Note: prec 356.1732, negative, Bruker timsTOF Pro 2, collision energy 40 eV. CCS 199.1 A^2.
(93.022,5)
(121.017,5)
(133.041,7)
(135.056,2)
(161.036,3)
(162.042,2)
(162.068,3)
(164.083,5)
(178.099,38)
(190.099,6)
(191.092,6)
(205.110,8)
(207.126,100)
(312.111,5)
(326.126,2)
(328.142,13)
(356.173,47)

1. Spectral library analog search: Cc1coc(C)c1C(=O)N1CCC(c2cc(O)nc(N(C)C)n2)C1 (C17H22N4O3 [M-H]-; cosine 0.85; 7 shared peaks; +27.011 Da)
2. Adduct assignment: [M-H]-
3. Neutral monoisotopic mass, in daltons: 357.1801
4. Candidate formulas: C18H23N5O3 (+1.1 ppm), C13H24ClN9O (+3.5 ppm), C13H32ClN5S2 (+4.8 ppm), C13H29F2N5S2 (-7.7 ppm), C15H24F5N3O (-9.7 ppm); 46 CHNOPSFCl formulas within 10 ppm
5. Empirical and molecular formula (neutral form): C18H23N5O3
6. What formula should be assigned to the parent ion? C18H22N5O3-
7. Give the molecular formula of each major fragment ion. 328.142 C16H18N5O3-, 207.126 C10H15N4O-, 178.099 C9H12N3O-
8. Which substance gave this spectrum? 2-(dimethylamino)-6-[1-(6-ethoxypyridine-3-carbonyl)pyrrolidin-3-yl]pyrimidin-4-ol
9. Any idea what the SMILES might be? CCOc1ccc(C(=O)N2CCC(c3cc(O)nc(N(C)C)n3)C2)cn1
